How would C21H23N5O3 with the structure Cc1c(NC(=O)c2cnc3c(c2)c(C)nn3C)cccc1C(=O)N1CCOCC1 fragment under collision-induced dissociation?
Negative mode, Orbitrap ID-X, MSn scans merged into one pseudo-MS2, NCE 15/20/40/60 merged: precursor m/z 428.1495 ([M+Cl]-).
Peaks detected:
-----
- (146.0724, 269) "C8H8N3-"
- (167.9858, 578)
- (206.0384, 61)
- (301.0181, 206)
- (302.0268, 96)
- (382.0132, 666)
- (392.1728, 999) "C21H22N5O3-"
-----
